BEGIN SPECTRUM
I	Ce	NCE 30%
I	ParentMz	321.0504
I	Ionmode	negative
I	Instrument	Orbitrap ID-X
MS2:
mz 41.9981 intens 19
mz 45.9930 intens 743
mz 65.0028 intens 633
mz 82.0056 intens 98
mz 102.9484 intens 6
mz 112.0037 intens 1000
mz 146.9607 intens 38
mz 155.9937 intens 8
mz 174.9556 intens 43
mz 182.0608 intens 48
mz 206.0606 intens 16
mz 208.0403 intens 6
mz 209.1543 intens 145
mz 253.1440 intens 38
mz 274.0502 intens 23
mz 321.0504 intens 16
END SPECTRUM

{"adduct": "[M-H]-", "formula": "C17H10N2O5", "precursor_ion": "C17H9N2O5-", "fragments": "112.0037 C4H2NO3-; 65.0028 C4HO-; 45.9930 NO2-", "smiles": "c1cc([N+](=O)[O-])oc1C(=O)Nc1ccc2c(c1)oc1ccccc12"}
